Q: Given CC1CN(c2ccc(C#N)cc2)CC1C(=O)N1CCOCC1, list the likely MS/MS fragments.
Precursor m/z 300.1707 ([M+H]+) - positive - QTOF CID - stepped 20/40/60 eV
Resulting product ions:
83.050	10	C5H7O+
88.076	13	C4H10NO+
102.034	22	C7H4N+
129.045	30	C8H5N2+
183.092	12	C12H11N2+
185.108	80	C12H13N2+
213.103	28	C13H13N2O+
300.171	100	C17H22N3O2+
CCS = 175.8
